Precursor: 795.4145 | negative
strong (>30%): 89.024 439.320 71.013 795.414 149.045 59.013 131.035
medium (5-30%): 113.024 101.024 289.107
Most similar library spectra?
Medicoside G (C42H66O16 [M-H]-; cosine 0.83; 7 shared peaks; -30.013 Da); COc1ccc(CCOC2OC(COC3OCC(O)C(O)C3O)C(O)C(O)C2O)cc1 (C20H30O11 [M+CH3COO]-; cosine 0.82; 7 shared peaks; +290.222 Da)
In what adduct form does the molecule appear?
[M-H]-
Deduce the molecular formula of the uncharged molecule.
C41H64O15
Q: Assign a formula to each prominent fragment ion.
439.320 C29H43O3-; 89.024 C3H5O3-; 71.013 C3H3O2-
Class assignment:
Lipids and lipid-like molecules > Prenol lipids > Terpene glycosides
Assign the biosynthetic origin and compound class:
Terpenoids; Triterpenoids; Oleanane triterpenoids
Putative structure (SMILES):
CC1(C)CCC2(C(=O)OC3OC(CO)C(O)C(O)C3O)C(O)CC3(C)C(=CCC4C5(C)CCC(OC6OCC(O)C(O)C6O)C(C)(C(=O)O)C5CCC43C)C2C1
Give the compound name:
Dianchinenoside B
Most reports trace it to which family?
Caryophyllaceae
Instrument:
Orbitrap ID-X
CE:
NCE 20
